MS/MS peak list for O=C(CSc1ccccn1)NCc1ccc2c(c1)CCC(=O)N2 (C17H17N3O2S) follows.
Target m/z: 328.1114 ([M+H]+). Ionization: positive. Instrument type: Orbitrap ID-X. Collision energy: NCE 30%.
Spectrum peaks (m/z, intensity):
124.0211/12 = C6H6NS+
152.0160/100 = C7H6NOS+
160.0752/81 = C10H10NO+
169.0422/2 = C7H9N2OS+
218.0917/4
328.1114/8 = C17H18N3O2S+
